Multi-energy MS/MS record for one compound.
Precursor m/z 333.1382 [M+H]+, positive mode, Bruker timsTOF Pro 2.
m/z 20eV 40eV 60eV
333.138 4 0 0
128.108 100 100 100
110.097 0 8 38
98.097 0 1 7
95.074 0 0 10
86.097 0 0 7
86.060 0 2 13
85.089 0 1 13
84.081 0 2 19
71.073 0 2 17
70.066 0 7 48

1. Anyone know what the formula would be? C16H20N4O2S
2. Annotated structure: CC1CN(Cc2nnc(C(=O)Nc3ccccc3)s2)CC(C)O1
